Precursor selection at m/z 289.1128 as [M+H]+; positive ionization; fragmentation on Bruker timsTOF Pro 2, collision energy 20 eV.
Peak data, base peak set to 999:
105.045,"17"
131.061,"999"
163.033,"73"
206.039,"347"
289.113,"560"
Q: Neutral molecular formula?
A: C14H16N4OS
Q: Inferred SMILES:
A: CC(C)(C)c1nnc(SCc2cn3ccccc3n2)o1
